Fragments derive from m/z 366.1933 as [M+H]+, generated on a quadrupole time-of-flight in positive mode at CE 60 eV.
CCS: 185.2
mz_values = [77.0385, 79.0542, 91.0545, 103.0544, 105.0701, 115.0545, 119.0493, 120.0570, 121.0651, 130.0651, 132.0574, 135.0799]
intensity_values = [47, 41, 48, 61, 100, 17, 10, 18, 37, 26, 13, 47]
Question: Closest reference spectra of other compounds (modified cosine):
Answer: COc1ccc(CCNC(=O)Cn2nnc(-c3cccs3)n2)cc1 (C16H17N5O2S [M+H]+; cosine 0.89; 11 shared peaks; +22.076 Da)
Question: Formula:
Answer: C20H23N5O2
Question: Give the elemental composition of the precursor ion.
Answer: C20H24N5O2+
Question: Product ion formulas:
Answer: 135.0799 C9H11O+; 105.0701 C8H9+; 103.0544 C8H7+; 91.0545 C7H7+; 77.0385 C6H5+
Question: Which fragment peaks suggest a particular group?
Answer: 121.0651 = methoxybenzyl, 91.0545 = benzyl/tropylium, 77.0385 = phenyl
Question: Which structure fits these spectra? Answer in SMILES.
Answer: c1(Cc2ccc(C)cc2)nnn(CC(=O)NCCc2ccc(OC)cc2)n1
